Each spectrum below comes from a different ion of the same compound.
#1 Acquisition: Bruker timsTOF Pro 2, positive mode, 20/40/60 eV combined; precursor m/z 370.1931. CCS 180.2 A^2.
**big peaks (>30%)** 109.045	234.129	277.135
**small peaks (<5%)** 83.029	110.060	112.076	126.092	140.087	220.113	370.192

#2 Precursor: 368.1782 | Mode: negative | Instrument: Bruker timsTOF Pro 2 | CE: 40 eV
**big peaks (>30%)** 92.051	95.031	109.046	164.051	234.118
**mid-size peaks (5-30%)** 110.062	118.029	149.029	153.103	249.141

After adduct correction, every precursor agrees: 369.1858 from 370.1931 as [M+H]+; 369.1855 from 368.1782 as [M-H]-.
- Assigned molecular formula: C21H24FN3O2
- Exercise: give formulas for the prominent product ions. from the [M+H]+ precursor, 277.135 C15H18FN2O2+; 234.129 C14H17FNO+; 140.087 C8H11FN+; 112.076 C6H10NO+; 109.045 C7H6F+
- Report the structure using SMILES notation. CN(Cc1cccc(F)c1)C(=O)C1CCN(C(=O)Nc2ccccc2)CC1
